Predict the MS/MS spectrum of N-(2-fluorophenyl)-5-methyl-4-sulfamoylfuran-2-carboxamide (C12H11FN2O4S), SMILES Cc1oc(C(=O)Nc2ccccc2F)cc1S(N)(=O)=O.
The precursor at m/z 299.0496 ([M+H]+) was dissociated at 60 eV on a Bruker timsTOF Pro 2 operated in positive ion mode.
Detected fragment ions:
No.  m/z  intensity %
1  68.050  11
2  68.997  33
3  79.019  17
4  83.030  35
5  90.034  23
6  110.041  41
7  111.049  9
8  120.046  7
9  123.009  100
10  170.975  24
11  188.001  13
CCS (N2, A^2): 167.3
